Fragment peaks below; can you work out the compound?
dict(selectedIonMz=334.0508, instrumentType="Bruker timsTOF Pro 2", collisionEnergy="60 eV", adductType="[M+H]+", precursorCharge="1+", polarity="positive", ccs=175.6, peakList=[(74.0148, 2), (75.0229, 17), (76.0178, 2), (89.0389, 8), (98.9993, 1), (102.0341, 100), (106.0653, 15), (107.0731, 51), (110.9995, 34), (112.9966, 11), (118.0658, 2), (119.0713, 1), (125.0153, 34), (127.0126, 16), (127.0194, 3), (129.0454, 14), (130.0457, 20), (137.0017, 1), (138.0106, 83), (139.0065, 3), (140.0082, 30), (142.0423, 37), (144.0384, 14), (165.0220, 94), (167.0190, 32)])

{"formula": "C16H13Cl2N3O", "smiles": "N(CC(=O)Nc1cccc(Cl)c1C)c1cccc(Cl)c1C#N"}
